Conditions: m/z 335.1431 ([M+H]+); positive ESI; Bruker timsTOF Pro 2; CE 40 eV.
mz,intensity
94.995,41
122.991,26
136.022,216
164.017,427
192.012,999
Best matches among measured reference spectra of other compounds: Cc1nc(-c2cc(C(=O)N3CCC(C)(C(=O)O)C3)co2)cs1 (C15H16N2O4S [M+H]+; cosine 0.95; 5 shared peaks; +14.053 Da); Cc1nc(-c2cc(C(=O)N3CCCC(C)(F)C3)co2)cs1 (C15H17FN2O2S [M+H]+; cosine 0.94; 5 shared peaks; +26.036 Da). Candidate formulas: C17H22N2O3S (+2.1 ppm), C12H23ClN6OS (+4.7 ppm), C14H23F5OS (-9.4 ppm), C13H24ClN4O2P (+9.8 ppm); 63 CHNOPSFCl formulas within 10 ppm. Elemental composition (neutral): C17H22N2O3S. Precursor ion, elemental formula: C17H23N2O3S+. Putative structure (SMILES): CCCC1(CO)CCN(C(=O)c2coc(-c3csc(C)n3)c2)C1.
